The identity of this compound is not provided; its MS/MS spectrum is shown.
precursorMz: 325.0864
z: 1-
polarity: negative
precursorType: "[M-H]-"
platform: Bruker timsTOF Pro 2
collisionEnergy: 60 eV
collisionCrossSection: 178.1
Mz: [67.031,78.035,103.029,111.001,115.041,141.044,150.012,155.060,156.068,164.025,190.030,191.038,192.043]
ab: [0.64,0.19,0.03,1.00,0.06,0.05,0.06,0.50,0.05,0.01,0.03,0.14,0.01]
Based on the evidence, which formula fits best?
C17H15ClN4O
Inferred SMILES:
O=C(NCC(c1ccc(Cl)cc1)n1ccnc1)c1ccncc1
Putative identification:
N-[2-(4-chlorophenyl)-2-(1H-imidazol-1-yl)ethyl]pyridine-4-carboxamide
